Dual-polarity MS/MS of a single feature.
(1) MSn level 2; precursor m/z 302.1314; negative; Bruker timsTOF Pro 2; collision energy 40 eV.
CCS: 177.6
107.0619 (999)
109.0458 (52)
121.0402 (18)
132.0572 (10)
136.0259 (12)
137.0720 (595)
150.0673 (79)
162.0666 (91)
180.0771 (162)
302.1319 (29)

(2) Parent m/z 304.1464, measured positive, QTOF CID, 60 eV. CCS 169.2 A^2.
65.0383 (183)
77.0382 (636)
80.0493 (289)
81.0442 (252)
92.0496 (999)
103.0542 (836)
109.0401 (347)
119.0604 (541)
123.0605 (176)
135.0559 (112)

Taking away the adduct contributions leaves 303.1387 from 302.1314 as [M-H]-, 303.1391 from 304.1464 as [M+H]+.
Empirical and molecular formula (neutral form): C16H18FN3O2
What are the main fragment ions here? from the [M-H]- precursor, 180.0771 C8H10N3O2-; 162.0666 C8H8N3O-; 150.0673 C7H8N3O-; 137.0720 C7H9N2O-; 107.0619 C6H7N2-
Propose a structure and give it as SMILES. Fc1cccc(CCNC(=O)c2c[nH]nc2C2CCOC2)c1
